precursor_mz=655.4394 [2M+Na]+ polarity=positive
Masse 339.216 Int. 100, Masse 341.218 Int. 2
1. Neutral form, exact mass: 316.2263
2. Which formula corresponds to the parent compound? C18H28N4O
3. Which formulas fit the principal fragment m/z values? 339.216 C18H28N4NaO+
4. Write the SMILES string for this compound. C1(N2CCC(NC(=O)NCc3ccccn3)CC2)CCCCC1
5. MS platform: Bruker timsTOF Pro 2
6. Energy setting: stepped 20/40/60 eV
7. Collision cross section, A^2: 273.6
